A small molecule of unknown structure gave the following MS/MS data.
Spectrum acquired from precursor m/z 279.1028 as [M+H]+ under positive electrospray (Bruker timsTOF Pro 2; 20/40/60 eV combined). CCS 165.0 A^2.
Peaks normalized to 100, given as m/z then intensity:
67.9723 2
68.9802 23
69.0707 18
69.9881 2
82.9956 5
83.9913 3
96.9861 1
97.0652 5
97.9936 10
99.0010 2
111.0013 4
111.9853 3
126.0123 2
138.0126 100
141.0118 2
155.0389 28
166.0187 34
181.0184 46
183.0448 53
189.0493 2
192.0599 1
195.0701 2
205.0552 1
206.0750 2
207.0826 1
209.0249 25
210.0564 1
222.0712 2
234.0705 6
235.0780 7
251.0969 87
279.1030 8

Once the [M+H]+ adduct is accounted for, M = 279.1028 - 1.0073 = 278.0955 Da.
Mass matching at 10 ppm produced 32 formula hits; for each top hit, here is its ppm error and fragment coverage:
C6H17F2N4O4P -0.1 ppm, 60%
C11H20ClN2O2P +1.6 ppm, 58%
C11H14N6OS +2.0 ppm, 78%
C10H16ClFN4O2 +3.4 ppm, 50%
Assigned: C11H14N6OS; ppm error +2.0; rings + double bonds 8.
Fragment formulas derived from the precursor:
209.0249 C6H5N6OS+, loss of C5H10
183.0448 C5H7N6S+, loss of C6H8O
166.0187 C5H4N5S+, loss of C6H11NO
69.0707 C5H9+, loss of C6H6N6OS
68.9802 C3HS+, loss of C8H14N6O
Final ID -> CC(C(=O)NCc1nc(-c2nn[nH]n2)cs1)C1CC1 | C11H14N6OS
